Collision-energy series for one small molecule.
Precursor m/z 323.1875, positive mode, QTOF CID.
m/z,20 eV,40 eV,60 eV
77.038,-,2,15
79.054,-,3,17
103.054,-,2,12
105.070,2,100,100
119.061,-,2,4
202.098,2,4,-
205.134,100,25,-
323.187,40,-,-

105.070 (C8H9+) becomes the base peak at high energy, while 205.134 (C12H17N2O+) holds that role at low energy.
Question: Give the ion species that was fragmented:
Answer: [M+H]+
Question: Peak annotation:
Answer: 205.134 C12H17N2O+, 105.070 C8H9+, 103.054 C8H7+, 79.054 C6H7+, 77.038 C6H5+
Question: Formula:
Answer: C19H22N4O
Question: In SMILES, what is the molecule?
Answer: Cc1cccc(CNC(=O)NCCCn2cnc3ccccc32)c1
